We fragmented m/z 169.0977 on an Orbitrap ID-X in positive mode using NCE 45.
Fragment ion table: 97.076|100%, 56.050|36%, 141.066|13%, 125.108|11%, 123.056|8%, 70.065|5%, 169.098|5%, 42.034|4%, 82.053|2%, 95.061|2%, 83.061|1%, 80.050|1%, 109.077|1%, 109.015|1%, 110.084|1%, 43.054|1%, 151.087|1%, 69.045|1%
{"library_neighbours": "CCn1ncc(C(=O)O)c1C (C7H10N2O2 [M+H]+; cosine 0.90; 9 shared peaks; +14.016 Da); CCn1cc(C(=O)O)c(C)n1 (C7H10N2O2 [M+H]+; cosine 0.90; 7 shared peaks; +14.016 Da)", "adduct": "[M+H]+", "neutral_mass": "168.0899", "formula": "C8H12N2O2", "fragments": "141.066 C6H9N2O2+; 125.108 C7H13N2+; 97.076 C5H9N2+", "smiles": "C(=O)(O)c1c(C)nn(CC)c1C"}
